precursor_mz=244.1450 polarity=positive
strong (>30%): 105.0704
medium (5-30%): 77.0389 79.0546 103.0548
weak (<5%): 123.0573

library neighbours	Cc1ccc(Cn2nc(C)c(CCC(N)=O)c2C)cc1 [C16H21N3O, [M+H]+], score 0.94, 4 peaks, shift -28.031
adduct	[M+H]+
neutral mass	243.1372
candidate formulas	C6H19ClFN7 (+1.1 ppm), C14H17N3O (+2.3 ppm), C12H22NO2P (-4.5 ppm), C8H19F2N3O3 (-7.1 ppm); 8 CHNOPSFCl formulas within 10 ppm
formula	C14H17N3O
groups	amide; benzene ring; pyrazole
smiles	N(Cc1ccc(C)cc1)C(=O)c1n[nH]c(C)c1C
instrument	Bruker timsTOF Pro 2
collision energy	40 eV
ccs	157.2
